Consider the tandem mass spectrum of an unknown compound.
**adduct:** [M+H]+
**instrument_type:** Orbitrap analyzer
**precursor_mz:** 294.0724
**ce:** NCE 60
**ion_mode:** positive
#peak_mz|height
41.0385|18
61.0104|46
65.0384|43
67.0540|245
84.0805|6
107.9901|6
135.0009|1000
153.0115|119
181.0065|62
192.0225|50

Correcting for [M+H]+, the parent compound comes out at 294.0724 - 1.0073 = 293.0651 Da.
Exam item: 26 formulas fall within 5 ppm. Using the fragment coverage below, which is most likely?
C11H17FNO3PS +0.2 ppm, 96%
C13H15N3OS2 -1.8 ppm, 96%
C10H13F2N3O3S +1.9 ppm, 97%
C8H18F2NO4PS -3.7 ppm, 97%
Tie-break: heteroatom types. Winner C13H15N3OS2 (-1.8 ppm, RDBE 8); runner-up C10H13F2N3O3S needs more element kinds.
Diagnostic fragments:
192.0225 C8H6N3OS+, loss of C5H10S
135.0009 C6H3N2S+, loss of C7H13NOS
67.0540 C5H7+, loss of C8H9N3OS2
65.0384 C5H5+, loss of C8H11N3OS2
61.0104 C2H5S+, loss of C11H11N3OS
Annotation: CSCC1CCCN1C(=O)c1ncnc2sccc12, C13H15N3OS2
